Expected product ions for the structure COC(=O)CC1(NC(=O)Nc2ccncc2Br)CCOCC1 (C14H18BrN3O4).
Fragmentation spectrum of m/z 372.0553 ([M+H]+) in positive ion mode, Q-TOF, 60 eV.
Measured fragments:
Big peaks, 30-100% at m/z 94.053 [C5H6N2+] 172.971 [C5H6BrN2+].
Mid-size peaks, 5-30% at m/z 93.046 [C5H5N2+].
Small peaks, 0-5% at m/z 198.951 [C6H4BrN2O+].
CCS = 181.3
